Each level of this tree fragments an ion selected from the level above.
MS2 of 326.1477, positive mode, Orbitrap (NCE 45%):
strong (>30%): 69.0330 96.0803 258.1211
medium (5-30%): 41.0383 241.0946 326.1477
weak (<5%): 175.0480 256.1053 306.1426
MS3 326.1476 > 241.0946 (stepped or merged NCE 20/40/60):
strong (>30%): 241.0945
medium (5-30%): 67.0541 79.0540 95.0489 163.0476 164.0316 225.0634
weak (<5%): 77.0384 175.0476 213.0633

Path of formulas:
C16H19F3N3O+ -(C4H7NO)-> C12H12F3N2+
Adduct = [M+H]+
Formula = C16H18F3N3O
Smiles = O=C(C1CC1)N1CCC2CN(c3ccc(C(F)(F)F)cn3)CC21
